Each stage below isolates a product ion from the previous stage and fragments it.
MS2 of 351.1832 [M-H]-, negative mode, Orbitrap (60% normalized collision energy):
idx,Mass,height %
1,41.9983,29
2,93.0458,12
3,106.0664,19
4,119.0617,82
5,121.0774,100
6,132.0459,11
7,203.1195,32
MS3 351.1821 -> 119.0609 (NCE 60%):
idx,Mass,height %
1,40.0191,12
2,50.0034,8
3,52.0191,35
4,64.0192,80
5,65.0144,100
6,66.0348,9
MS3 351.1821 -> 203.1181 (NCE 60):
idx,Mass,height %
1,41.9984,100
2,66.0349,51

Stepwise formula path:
C20H23N4O2- -(C13H16N2O2)-> C7H7N2-
C20H23N4O2- -(C8H8N2O)-> C12H15N2O-
From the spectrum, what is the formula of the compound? C20H24N4O2. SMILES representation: Cc1ccc(C(=O)NCC2CC2)cc1NC(=O)c1cnn2c1CCCC2. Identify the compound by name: N-{5-[(cyclopropylmethyl)carbamoyl]-2-methylphenyl}-4H,5H,6H,7H-pyrazolo[1,5-a]pyridine-3-carboxamide.
